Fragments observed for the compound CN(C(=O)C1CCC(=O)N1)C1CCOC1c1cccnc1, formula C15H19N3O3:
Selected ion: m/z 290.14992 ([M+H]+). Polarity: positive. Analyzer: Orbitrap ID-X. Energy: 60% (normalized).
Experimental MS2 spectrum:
strong (>30%): 84.04408 [C4H6NO+] 148.07559 [C9H10NO+]
medium (5-30%): 56.04923 [C3H6N+] 68.04916 [C4H6N+] 92.04916 [C6H6N+] 110.05978 [C6H8NO+] 118.06487 [C8H8N+] 120.08056 [C8H10N+] 130.06499 [C9H8N+] 131.04900 [C9H7O+] 149.10727 [C9H13N2+] 161.10731 [C10H13N2+]
